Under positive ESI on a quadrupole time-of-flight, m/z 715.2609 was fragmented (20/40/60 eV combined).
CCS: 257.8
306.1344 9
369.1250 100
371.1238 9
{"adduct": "[2M+Na]+", "formula": "C18H22N2O3S"}
